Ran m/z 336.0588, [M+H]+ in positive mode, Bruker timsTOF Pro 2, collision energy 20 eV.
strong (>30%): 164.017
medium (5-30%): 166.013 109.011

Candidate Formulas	C14H19Cl2NO2S (+0.5 ppm), C13H13N5O2S2 (+1.4 ppm), C12H18ClN3O2S2 (-4.1 ppm), C14H13ClF3NO3 (-6.2 ppm); 97 CHNOPSFCl formulas within 10 ppm
Formula	C13H13N5O2S2
Groups	amide, thioether, thiophene
Smiles	c1(C)nnc(SCc2ncc(-c3cccs3)o2)n1CC(N)=O
